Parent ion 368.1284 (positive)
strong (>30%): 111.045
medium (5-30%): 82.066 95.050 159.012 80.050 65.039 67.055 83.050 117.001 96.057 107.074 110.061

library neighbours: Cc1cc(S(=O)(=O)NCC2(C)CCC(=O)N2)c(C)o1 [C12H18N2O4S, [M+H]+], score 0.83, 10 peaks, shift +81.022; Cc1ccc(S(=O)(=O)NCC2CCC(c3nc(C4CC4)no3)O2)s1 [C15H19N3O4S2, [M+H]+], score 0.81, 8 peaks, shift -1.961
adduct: [M+H]+
candidate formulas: C14H26NO6PS (-2.0 ppm), C15H26ClNO5S (-2.4 ppm), C16H21N3O5S (+2.5 ppm); 97 CHNOPSFCl formulas within 10 ppm
formula: C16H21N3O5S
fragments: 159.012 C6H7O3S+; 117.001 C4H5O2S+; 95.050 C6H7O+; 83.050 C5H7O+; 82.066 C5H8N+; 80.050 C5H6N+; 67.055 C5H7+; 65.039 C5H5+
groups: sulfonamide, furan
name: N-{[(2R,5S)-5-(3-cyclopropyl-1,2,4-oxadiazol-5-yl)oxolan-2-yl]methyl}-2,5-dimethylfuran-3-sulfonamide
smiles: Cc1cc(S(=O)(=O)NCC2CCC(c3nc(C4CC4)no3)O2)c(C)o1
instrument: Bruker timsTOF Pro 2
collision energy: 60 eV
ccs: 182.4
